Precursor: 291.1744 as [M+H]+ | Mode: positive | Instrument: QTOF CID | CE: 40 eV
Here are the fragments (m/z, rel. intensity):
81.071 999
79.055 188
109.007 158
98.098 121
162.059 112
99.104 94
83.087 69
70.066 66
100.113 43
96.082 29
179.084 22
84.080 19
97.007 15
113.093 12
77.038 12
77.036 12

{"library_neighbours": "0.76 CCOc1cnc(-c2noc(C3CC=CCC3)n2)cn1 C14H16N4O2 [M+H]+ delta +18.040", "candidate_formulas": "C13H23F5O (+0.7 ppm), C13H24ClFN4 (-0.8 ppm), C8H21F3N6O2 (-2.4 ppm), C13H26N2O3S (+2.4 ppm); 13 CHNOPSFCl formulas within 10 ppm", "formula": "C13H26N2O3S", "smiles": "COC1CCC(NS(=O)(=O)N2CCCCCC2)CC1"}
